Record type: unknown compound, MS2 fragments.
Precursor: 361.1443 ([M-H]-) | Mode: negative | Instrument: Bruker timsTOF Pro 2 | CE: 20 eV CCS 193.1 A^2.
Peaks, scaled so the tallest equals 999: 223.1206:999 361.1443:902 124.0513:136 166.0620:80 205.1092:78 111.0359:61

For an [M-H]- ion, the uncharged species has mass 361.1443 + 1.0073 = 362.1516 Da.
Got 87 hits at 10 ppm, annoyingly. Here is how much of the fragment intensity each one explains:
C13H20F2N6O4 +0.5 ppm, 100%
C15H26N2O6S +1.2 ppm, 100%
C16H19FN6O3 +3.6 ppm, 100%
Fragment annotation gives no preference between C16H19FN6O3 and C13H20F2N6O4; C16H19FN6O3 is the formula (+3.6 ppm, RDBE 10).
Explaining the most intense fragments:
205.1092 C10H13N4O-, loss of C6H5FN2O2
166.0620 C7H8N3O2-, loss of C9H10FN3O
124.0513 C5H6N3O-, loss of C11H12FN3O2
111.0359 C5H4FN2-, loss of C11H14N4O3
Formula C16H19FN6O3 - structure Cn1ccnc(NCC2CN(C(=O)Nc3ccncc3F)CCO2)c1=O.
